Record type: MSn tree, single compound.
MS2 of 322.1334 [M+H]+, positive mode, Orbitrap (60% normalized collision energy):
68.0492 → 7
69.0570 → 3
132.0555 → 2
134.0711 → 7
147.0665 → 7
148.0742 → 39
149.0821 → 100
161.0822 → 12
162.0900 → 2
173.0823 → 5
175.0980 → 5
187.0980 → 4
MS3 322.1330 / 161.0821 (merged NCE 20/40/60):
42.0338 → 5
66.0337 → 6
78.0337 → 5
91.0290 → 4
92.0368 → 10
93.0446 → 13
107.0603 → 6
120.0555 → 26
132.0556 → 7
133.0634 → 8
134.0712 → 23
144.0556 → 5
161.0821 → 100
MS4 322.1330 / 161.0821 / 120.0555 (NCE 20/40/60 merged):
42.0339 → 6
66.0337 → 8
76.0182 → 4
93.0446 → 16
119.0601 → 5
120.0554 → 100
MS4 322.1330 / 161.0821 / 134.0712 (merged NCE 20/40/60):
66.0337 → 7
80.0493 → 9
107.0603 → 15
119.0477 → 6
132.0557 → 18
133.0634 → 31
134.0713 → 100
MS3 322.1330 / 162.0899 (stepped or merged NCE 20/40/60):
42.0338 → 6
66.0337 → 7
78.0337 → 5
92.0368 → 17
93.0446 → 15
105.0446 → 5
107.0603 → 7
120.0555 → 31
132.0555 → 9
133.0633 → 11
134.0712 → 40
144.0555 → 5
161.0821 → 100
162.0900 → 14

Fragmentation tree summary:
C14H20N5O2S+, minus C6H11NO2S gives C8H9N4+, minus C2H3N gives C6H6N3+
C14H20N5O2S+, minus C6H11NO2S gives C8H9N4+, minus CHN gives C7H8N3+
C14H20N5O2S+, minus C6H10NO2S gives C8H10N4+
Formula	C14H19N5O2S
Smiles	Cc1cc2c(N3CCN(S(=O)(=O)C4CC4)CC3)nccn2n1
